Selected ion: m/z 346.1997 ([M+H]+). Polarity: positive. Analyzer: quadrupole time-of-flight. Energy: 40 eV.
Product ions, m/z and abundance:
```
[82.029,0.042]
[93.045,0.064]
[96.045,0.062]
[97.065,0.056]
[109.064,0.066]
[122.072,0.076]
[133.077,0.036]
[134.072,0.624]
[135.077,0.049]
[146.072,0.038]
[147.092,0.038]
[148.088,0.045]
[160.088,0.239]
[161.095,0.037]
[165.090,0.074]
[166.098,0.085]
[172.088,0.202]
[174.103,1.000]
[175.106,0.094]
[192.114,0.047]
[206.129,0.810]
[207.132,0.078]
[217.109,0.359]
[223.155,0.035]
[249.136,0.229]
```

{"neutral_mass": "345.1913", "precursor_ion": "C16H24N7O2+", "fragments": "249.136 C12H17N4O2+; 217.109 C11H13N4O+; 206.129 C11H16N3O+; 174.103 C10H12N3+; 172.088 C10H10N3+; 166.098 C8H12N3O+; 160.088 C9H10N3+; 134.072 C7H8N3+", "formula": "C16H23N7O2", "rdbe": "9", "groups": "amide, methoxy, aniline nitrogen, pyrrolidine, pyrimidine", "smiles": "CCn1nncc1C(=O)NCC1CC(OC)CN1c1cc(C)ncn1"}
